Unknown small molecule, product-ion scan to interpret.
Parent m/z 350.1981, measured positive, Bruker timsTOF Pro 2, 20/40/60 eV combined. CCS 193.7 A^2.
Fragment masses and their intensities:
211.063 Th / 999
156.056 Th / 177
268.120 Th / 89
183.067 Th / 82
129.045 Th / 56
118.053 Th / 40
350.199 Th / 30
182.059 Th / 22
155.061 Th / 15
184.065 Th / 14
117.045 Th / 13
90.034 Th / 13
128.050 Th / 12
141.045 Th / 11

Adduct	[M+H]+
Formula	C20H23N5O
Smiles	n1cc(C#N)c(N)n1-c1ccc(C(=O)N(C2CCCCC2)C2CC2)cc1
